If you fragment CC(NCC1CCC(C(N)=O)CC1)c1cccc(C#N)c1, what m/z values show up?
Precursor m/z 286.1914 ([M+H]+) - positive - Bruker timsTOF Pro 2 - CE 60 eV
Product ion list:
m/z	67.0544	77.0388	95.0856	102.0468	103.0545	128.0494	130.0655
Abund	6	50	17	4	100	6	28
annotation	C5H7+	C6H5+	C7H11+	C8H6+	C8H7+	C9H6N+	C9H8N+
Collision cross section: 180.6
